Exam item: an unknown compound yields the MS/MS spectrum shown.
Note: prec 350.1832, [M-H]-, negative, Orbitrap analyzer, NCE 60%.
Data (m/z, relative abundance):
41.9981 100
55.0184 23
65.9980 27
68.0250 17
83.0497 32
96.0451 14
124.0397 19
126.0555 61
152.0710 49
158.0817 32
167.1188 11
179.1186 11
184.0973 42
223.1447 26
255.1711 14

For [M-H]- the neutral molecule weighs 350.1832 + 1.0073 = 351.1905.
Against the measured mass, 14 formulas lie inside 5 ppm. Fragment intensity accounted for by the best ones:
C16H25N5O4 -0.5 ppm, 100%
C10H26N9O3P +2.4 ppm, 100%
C13H26FN5O5 -3.8 ppm, 100%
Result: C16H25N5O4 (-0.5 ppm, RDBE 7). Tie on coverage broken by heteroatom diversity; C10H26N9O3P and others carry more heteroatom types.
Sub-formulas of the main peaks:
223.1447 C12H19N2O2-, loss of C4H5N3O2
184.0973 C9H14NO3-, loss of C7H10N4O
158.0817 C7H12NO3-, loss of C9H12N4O
152.0710 C8H10NO2-, loss of C8H14N4O2
126.0555 C6H8NO2-, loss of C10H16N4O2
83.0497 C5H7O-, loss of C11H17N5O3
65.9980 C3NO-, loss of C13H24N4O3
55.0184 C3H3O-, loss of C13H21N5O3
41.9981 CNO-, loss of C15H24N4O3; cyanate
Formula C16H25N5O4 - structure COC1(C(=O)NC2CCN(C(=O)c3cn[nH]n3)C(C)C2)CCCOC1.
Some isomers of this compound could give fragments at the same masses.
